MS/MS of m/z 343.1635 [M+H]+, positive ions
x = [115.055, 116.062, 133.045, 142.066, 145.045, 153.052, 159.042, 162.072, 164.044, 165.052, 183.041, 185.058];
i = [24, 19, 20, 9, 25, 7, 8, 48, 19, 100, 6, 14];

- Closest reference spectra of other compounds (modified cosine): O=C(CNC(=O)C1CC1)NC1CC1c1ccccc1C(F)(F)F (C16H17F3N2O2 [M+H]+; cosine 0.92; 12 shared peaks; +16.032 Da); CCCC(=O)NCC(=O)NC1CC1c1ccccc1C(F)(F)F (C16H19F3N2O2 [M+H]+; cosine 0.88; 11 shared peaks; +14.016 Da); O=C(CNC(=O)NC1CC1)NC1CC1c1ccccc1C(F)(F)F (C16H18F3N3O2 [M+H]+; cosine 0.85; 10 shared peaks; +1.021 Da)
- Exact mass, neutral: 342.1555
- Which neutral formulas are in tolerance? C12H27N2O7P (+1.9 ppm), C17H21F3N2O2 (+2.1 ppm), C22H24ClF (+3.4 ppm), C12H19F5N6 (-8.5 ppm), C17H27O5P (-9.9 ppm); 57 CHNOPSFCl formulas within 10 ppm
- Which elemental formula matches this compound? C17H21F3N2O2
- Formula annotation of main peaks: 185.058 C10H8F3+, 183.041 C10H6F3+, 159.042 C8H6F3+, 133.045 C9H6F+, 116.062 C9H8+
- How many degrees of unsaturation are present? 7
- Structure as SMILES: C(C)C(C)C(=O)NCC(=O)NC1CC1c1ccccc1C(F)(F)F
- Instrument: Bruker timsTOF Pro 2
- Energy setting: 60 eV
- CCS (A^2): 253.9
